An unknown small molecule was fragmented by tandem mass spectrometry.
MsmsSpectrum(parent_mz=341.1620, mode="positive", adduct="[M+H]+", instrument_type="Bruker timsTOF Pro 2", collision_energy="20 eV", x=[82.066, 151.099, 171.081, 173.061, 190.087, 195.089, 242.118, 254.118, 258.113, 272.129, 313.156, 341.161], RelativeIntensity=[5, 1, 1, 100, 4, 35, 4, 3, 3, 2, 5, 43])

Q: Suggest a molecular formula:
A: C18H20N4O3
Q: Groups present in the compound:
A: amide, alcohol, benzene ring, pyrrolidine, furan
Q: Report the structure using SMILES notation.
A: Cc1c(C(=O)N2CCC(O)(Cn3ccnn3)C2)oc2c(C)cccc12
Q: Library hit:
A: 1-(3,7-dimethyl-1-benzofuran-2-carbonyl)-3-[(1H-1,2,3-triazol-1-yl)methyl]pyrrolidin-3-ol
